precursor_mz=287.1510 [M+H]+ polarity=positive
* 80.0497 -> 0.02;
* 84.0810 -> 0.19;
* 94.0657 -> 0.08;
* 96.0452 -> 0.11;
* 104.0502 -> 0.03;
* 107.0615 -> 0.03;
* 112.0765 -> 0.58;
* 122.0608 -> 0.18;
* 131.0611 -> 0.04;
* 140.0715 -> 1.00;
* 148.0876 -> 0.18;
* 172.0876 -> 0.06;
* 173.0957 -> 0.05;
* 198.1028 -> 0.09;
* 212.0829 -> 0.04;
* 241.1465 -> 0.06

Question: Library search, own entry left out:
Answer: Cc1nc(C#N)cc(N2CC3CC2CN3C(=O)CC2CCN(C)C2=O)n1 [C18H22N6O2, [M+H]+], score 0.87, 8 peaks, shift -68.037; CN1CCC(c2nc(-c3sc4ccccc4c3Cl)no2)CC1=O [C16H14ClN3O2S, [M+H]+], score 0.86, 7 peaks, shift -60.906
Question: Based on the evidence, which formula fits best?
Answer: C15H18N4O2
Question: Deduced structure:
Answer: CN1CCC(CC(=O)Nc2ccc3c(C)n[nH]c3c2)C1=O
Question: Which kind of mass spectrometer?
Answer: Bruker timsTOF Pro 2
Question: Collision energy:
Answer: 40 eV
Question: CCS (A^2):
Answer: 172.7
